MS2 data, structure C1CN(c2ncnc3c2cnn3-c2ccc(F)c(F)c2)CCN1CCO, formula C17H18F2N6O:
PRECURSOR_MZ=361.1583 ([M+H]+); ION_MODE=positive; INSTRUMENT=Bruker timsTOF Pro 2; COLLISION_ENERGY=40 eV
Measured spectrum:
114.0917 / 2 [C6H12NO+],
230.0526 / 5,
247.0795 / 17,
274.0907 / 100 [C13H10F2N5+],
300.1062 / 27 [C15H12F2N5+]
